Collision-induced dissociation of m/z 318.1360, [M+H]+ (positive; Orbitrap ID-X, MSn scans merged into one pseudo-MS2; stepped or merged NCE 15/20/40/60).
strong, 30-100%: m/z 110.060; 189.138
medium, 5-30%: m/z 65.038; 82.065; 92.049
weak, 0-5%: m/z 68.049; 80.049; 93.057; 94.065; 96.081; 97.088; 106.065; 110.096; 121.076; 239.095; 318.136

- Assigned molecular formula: C17H20ClN3O
- Molecular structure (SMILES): Clc1cnccc1OCC1CCN(Cc2ccccn2)CC1
